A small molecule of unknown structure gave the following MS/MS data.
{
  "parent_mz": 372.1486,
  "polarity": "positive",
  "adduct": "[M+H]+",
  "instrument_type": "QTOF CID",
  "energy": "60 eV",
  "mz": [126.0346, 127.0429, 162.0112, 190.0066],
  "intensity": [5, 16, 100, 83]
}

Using [M+H]+, the arithmetic 372.1486 - 1.0073 gives 371.1413 Da for M.
Taking C20H22ClN3O2 from the 77 candidates at 10 ppm (+3.4 ppm error, RDBE 11).
Main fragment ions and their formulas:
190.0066 C10H5ClNO+, loss of C10H18N2O
162.0112 C9H5ClN+, loss of C11H18N2O2
127.0429 C9H5N+, loss of C11H18ClN2O2
126.0346 C9H4N+, loss of C11H19ClN2O2
In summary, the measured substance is c12ncccc1cc(Cl)cc2C(=O)N1CCC(N2CCCCC2=O)CC1, of composition C20H22ClN3O2.
